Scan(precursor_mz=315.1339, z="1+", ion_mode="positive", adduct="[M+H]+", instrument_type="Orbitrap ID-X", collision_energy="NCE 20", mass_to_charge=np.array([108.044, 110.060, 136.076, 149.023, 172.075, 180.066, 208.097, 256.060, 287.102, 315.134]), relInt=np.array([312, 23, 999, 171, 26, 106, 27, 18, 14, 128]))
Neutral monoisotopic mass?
314.1267
What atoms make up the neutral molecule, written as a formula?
C17H18N2O4
Major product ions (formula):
180.066 C9H10NO3+, 149.023 C8H5O3+, 136.076 C8H10NO+, 108.044 C6H6NO+
Identify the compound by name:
N-[(2-ETHOXYPYRIDIN-3-YL)METHYL]-N-METHYL-2H-1,3-BENZODIOXOLE-5-CARBOXAMIDE
Connectivity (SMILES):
c1c(C(=O)N(C)Cc2cccnc2OCC)ccc2c1OCO2
